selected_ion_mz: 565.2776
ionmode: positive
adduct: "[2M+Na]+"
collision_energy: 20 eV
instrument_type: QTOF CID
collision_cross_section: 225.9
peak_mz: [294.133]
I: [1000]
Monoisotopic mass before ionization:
271.1433
Elemental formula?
C14H17N5O
Annotate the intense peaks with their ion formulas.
294.133 C14H17N5NaO+
Sum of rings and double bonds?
9
